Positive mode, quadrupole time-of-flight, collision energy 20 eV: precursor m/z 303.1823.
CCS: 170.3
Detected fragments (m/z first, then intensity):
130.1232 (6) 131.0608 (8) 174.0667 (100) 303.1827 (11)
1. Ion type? [M+H]+
2. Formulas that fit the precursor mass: C16H22N4O2 (+2.5 ppm), C13H26ClF3N2 (+4.5 ppm), C15H26O6 (+6.9 ppm), C13H26N4O2S (-8.7 ppm); 16 CHNOPSFCl formulas within 10 ppm
3. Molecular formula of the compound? C16H22N4O2
4. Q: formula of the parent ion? C16H23N4O2+
5. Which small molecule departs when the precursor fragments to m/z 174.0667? C7H15NO
6. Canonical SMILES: CCN(CC1CCOC1)C(=O)NCc1cn2ccccc2n1
7. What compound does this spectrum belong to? 3-ethyl-1-({imidazo[1,2-a]pyridin-2-yl}methyl)-3-[(oxolan-3-yl)methyl]urea
